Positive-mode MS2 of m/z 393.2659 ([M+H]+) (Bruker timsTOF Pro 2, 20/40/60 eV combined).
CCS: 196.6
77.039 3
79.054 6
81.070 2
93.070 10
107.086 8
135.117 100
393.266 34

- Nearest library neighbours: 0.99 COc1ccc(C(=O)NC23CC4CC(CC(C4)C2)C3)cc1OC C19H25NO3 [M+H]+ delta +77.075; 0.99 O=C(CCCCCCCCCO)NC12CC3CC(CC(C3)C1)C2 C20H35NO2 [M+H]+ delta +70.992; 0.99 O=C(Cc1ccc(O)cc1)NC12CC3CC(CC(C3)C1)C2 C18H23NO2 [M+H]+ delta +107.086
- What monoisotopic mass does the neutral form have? 392.2576
- Candidate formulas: C11H31F3N10O2 (+0.7 ppm), C24H32N4O (+2.6 ppm), C19H38FN2O3P (-4.5 ppm), C17H29FN10 (+6.5 ppm); 31 CHNOPSFCl formulas within 10 ppm
- Determine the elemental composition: C24H32N4O
- Compound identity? N-{2-[(adamantan-1-yl)amino]phenyl}-2-(1,3,5-trimethyl-1H-pyrazol-4-yl)acetamide
- Assigned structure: Cc1nn(C)c(C)c1CC(=O)Nc1ccccc1NC12CC3CC(CC(C3)C1)C2
